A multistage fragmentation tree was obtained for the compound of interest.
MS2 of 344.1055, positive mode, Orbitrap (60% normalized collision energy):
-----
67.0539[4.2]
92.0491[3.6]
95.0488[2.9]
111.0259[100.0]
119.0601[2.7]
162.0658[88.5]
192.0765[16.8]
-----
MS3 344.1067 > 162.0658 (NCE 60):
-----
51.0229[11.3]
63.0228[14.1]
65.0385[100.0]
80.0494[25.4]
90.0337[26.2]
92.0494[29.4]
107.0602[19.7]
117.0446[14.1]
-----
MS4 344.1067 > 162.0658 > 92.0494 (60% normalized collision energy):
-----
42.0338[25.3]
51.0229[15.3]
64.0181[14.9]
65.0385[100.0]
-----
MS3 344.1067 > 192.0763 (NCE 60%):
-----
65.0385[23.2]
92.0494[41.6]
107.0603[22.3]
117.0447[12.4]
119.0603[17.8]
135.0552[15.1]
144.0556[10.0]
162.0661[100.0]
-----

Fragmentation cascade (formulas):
C17H18N3O3S+ -(C9H10O2S)-> C8H8N3O+ -(C2H2N2O)-> C6H6N+
C17H18N3O3S+ -(C8H8OS)-> C9H10N3O2+
adduct	[M+H]+
formula	C17H17N3O3S
smiles	Cc1ccc(CCc2nc(-c3cc4c([nH]c3=O)CCOC4)no2)s1
